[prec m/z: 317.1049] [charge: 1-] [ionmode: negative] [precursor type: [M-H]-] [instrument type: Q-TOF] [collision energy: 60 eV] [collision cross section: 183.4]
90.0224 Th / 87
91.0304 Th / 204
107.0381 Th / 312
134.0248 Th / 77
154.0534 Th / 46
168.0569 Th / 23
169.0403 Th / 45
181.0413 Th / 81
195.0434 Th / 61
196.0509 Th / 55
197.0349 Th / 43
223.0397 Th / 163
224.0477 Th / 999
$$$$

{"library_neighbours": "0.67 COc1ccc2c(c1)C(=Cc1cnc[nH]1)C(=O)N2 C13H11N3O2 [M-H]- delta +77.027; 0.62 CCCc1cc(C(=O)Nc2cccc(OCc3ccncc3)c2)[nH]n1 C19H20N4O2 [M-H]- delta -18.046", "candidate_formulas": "C18H14N4O2 (+1.6 ppm), C16H19N2O3P (-3.6 ppm), C13H20FN2O4P (-7.2 ppm), C11H19N4O5P (+9.0 ppm); 61 CHNOPSFCl formulas within 10 ppm", "formula": "C18H14N4O2", "fragments": "224.0477 C12H6N3O2-; 181.0413 C11H5N2O-; 134.0248 C7H4NO2-; 91.0304 C5H3N2-; 90.0224 C5H2N2-", "smiles": "N#Cc1c[nH]c(C(=O)Nc2cccc(OCc3ccncc3)c2)c1"}
